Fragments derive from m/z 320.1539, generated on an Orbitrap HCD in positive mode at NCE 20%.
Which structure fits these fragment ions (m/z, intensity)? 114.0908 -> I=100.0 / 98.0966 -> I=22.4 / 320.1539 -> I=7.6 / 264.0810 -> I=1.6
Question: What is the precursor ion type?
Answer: [M+H]+
Question: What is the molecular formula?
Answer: C15H21N5OS
Question: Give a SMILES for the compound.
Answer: Cc1ccc(-c2nnc(SCCN3CCOCC3)n2N)cc1
